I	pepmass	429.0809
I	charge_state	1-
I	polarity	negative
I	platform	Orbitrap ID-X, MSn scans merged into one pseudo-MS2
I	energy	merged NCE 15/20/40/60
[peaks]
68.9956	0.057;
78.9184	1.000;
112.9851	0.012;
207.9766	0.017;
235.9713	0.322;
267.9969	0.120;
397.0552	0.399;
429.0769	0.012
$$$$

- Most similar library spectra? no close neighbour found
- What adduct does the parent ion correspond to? [M-H]-
- Elemental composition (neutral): C21H23BrN2O3
- Inferred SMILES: COC(=O)N1CCc2ccc(Br)cc2C1C(=O)Nc1c(C)cc(C)cc1C
